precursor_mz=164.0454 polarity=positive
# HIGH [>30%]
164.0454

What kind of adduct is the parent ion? [M+H]+. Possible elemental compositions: C7H5N3O2 (-0.3 ppm). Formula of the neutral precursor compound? C7H5N3O2. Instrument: Orbitrap ID-X. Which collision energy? NCE 20.
